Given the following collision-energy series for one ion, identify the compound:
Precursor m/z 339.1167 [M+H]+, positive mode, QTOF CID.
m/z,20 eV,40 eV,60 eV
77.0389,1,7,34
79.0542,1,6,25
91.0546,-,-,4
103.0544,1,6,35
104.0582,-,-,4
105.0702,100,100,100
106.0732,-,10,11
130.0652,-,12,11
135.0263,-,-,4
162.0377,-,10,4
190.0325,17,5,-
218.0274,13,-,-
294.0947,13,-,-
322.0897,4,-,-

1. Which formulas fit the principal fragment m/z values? 218.0274 C11H8NO2S+, 190.0325 C10H8NOS+, 130.0652 C9H8N+, 105.0702 C8H9+, 103.0544 C8H7+, 79.0542 C6H7+, 77.0389 C6H5+
2. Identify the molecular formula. C19H18N2O2S
3. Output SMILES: Cc1ccccc1CNC(=O)Cn1cc(-c2ccccc2)sc1=O
